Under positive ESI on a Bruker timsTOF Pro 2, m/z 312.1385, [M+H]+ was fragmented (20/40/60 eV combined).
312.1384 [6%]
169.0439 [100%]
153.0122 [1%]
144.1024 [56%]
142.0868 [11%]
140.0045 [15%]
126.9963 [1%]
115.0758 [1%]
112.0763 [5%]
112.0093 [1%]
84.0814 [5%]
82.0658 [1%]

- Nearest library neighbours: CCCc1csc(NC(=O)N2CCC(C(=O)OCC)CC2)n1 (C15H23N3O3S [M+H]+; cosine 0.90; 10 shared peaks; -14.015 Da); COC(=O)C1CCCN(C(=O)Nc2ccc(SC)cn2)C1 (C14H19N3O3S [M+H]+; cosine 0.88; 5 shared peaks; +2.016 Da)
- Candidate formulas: C22H17NO (+0.7 ppm), C14H21N3O3S (+2.8 ppm), C8H22N7O2PS (+6.1 ppm), C15H22NO4P (+8.3 ppm); 33 CHNOPSFCl formulas within 10 ppm
- Formula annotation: C14H21N3O3S
- What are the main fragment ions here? 169.0439 C7H9N2OS+, 144.1024 C7H14NO2+, 142.0868 C7H12NO2+, 140.0045 C5H4N2OS+, 112.0763 C6H10NO+, 84.0814 C5H10N+
- Characteristic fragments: 84.0814 = tetrahydropyridinium (piperidine type)
- Translate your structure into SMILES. CCCc1csc(NC(=O)N2CCCC(C(=O)OC)C2)n1
